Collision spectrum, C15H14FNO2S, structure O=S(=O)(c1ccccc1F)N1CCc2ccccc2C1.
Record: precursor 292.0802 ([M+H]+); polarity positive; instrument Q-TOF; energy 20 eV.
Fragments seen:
105.070	10
109.045	5
132.081	100
158.992	8
263.055	4
292.080	52
